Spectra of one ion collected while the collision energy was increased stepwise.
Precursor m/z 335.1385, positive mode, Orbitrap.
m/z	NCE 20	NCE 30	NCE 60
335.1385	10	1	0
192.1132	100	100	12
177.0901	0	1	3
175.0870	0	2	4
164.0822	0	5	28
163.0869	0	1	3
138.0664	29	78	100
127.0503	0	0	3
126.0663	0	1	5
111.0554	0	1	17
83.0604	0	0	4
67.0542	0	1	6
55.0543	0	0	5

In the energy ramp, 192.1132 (C10H14N3O+) starts as the base peak and 138.0664 (C6H8N3O+) ends as it.
1. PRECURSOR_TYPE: [M+H]+
2. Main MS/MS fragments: 192.1132 C10H14N3O+; 164.0822 C8H10N3O+; 138.0664 C6H8N3O+; 111.0554 C5H7N2O+
3. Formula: C15H19ClN6O
4. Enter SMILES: CN(c1ncc(Cl)cn1)C1CCN(c2nccn(C)c2=O)CC1
